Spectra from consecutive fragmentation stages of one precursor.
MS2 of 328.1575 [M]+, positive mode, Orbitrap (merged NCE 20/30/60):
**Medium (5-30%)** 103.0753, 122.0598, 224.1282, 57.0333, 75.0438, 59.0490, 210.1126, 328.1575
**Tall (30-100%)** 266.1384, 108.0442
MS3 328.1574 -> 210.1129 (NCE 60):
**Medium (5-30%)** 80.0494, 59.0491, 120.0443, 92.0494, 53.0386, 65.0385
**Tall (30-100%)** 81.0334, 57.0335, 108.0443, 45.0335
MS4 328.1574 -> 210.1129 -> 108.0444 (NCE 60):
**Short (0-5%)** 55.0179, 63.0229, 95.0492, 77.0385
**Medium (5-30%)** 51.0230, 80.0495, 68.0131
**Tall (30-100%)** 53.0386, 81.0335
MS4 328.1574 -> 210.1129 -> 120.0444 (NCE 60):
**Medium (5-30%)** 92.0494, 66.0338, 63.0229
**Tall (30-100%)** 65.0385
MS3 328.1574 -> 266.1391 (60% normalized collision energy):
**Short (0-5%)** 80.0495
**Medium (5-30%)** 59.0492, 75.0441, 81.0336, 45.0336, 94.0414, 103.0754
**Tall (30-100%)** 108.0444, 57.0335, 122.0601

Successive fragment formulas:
C16H26NO4S+ -(C5H10OS)-> C11H16NO3+ -(C5H10O2)-> C6H6NO+
C16H26NO4S+ -(C5H10OS)-> C11H16NO3+ -(C4H10O2)-> C7H6NO+
C16H26NO4S+ -(C2H6S)-> C14H20NO4+
formula: C16H26NO4S+
smiles: CCOCC(O)COc1ccc(NC(=O)CC[S+](C)C)cc1
name: Suplatast
